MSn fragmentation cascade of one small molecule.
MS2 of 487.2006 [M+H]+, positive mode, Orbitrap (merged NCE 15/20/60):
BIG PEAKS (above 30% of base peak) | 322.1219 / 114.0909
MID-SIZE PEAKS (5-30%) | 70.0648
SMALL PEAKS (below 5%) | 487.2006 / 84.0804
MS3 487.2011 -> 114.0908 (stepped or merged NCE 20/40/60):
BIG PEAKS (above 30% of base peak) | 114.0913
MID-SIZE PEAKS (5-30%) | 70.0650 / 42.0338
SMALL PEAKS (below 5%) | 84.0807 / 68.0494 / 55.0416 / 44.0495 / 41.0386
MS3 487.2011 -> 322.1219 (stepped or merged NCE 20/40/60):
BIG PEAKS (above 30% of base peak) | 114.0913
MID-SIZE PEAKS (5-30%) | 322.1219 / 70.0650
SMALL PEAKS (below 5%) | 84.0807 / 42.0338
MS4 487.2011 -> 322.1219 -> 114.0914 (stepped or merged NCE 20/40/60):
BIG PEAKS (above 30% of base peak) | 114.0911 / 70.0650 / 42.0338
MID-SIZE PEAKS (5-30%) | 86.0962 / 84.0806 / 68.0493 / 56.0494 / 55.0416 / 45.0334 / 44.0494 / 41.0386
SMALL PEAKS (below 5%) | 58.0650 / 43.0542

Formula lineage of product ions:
C24H31N4O5S+ -(C18H19N3O4S)-> C6H12NO+
C24H31N4O5S+ -(C9H11NO2)-> C15H20N3O3S+ -(C9H8N2O2S)-> C6H12NO+
formula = C24H30N4O5S
smiles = CCOC(=O)c1ccccc1NC(=O)CSc1nc(=O)n(CCN2CCOCC2)c2c1CCC2
